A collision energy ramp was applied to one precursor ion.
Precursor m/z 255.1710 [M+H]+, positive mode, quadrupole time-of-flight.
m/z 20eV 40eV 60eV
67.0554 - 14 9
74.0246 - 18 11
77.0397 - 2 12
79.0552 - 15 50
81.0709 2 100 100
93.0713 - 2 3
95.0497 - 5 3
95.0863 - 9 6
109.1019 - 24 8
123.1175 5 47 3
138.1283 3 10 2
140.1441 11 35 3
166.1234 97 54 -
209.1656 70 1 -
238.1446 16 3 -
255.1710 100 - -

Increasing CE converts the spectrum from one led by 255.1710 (C13H23N2O3+) to one led by 81.0709 (C6H9+).
Give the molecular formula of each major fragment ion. 238.1446 C13H20NO3+, 209.1656 C12H21N2O+, 166.1234 C10H16NO+, 140.1441 C9H18N+, 123.1175 C9H15+, 109.1019 C8H13+, 81.0709 C6H9+, 79.0552 C6H7+. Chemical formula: C13H22N2O3. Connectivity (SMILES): CC1CC2(CCCC2)CN1C(=O)CC(N)C(=O)O.
